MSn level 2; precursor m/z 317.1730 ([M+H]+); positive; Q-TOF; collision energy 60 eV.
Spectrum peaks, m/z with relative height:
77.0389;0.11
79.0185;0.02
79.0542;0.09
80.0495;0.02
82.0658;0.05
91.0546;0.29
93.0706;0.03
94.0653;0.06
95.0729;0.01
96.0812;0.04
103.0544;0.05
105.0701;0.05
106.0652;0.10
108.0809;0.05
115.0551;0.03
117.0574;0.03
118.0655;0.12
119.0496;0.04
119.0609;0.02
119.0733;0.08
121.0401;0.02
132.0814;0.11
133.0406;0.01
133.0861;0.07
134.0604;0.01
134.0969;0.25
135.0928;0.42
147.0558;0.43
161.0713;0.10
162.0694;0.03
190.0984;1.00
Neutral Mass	316.1648
Precursor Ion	C15H21N6O2+
Fragments	190.0984 C10H12N3O+, 147.0558 C8H7N2O+, 135.0928 C8H11N2+
Formula	C15H20N6O2
Rdbe	9
Groups	amide; tertiary amine; piperidine; pyrazole
Smiles	C(c1nc(C2CC2)no1)N1CCCC(c2cc(C(N)=O)[nH]n2)C1
